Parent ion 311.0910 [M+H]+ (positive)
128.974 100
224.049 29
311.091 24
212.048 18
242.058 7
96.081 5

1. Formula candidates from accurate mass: C6H14F4N6O2S (+0.7 ppm), C7H18F3N4O2PS (-0.9 ppm), C13H15ClN4O3 (+1.5 ppm), C16H19FOS2 (-7.8 ppm); 63 CHNOPSFCl formulas within 10 ppm
2. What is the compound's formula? C13H15ClN4O3
3. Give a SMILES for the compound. O=C(c1ccoc1Cl)N1CCCC(O)(Cn2ccnn2)C1
4. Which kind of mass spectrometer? Bruker timsTOF Pro 2
5. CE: 20 eV
6. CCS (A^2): 165.7
